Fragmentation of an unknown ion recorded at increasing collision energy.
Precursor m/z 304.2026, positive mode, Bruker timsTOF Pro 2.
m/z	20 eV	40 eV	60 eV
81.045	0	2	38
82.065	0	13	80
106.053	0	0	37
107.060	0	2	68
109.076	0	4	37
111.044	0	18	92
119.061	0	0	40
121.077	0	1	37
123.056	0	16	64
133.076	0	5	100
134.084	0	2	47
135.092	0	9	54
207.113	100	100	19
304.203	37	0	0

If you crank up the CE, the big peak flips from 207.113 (C11H15N2O2+) to 133.076 (C8H9N2+).
Adduct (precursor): [M+H]+
Fragment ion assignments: 207.113 C11H15N2O2+; 135.092 C8H11N2+; 134.084 C8H10N2+; 133.076 C8H9N2+; 123.056 C6H7N2O+; 121.077 C7H9N2+; 119.061 C7H7N2+; 111.044 C6H7O2+
State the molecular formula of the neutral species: C17H25N3O2
Structure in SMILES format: CCn1ccnc1C1OCCCC1C(=O)N1CC=C(C)CC1
